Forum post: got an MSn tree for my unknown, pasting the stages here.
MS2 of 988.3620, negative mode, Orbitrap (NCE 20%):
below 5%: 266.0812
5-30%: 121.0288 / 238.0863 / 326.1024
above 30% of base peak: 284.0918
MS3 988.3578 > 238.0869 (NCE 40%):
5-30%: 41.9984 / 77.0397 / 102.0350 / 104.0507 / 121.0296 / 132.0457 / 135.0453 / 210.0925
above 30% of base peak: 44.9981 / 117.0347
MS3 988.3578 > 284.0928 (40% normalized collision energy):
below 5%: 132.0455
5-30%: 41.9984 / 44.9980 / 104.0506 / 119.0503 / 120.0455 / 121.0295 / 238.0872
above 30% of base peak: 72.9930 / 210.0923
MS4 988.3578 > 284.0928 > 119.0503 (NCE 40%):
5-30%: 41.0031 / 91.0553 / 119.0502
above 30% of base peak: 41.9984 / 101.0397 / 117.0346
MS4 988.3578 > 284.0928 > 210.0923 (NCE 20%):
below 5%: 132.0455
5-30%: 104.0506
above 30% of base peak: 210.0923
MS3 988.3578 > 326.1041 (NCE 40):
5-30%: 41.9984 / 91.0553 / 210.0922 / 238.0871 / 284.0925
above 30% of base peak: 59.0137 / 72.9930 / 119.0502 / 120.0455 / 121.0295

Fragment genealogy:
C51H58NO19- -(C36H46O17)-> C15H12NO2-
C51H58NO19- -(C35H44O15)-> C16H14NO4- -(C8H7NO3)-> C8H7O-
C51H58NO19- -(C35H44O15)-> C16H14NO4- -(C2H2O3)-> C14H12NO-
Which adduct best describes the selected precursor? [M+HCOO]-
Determine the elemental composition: C50H57NO17
Class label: Lipids and lipid-like molecules > Prenol lipids
Candidate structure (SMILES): CC(=O)OC12COC1CC(OC1OCC(O)C(O)C1O)C1(C)C(=O)C(O)C3=C(C)C(OC(=O)C(O)C(NC(=O)c4ccccc4)c4ccccc4)CC(O)(C(OC(=O)c4ccccc4)C21)C3(C)C
Chemical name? 10-Deacetyl-7-xylosyl Paclitaxel
Which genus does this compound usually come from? Taxus
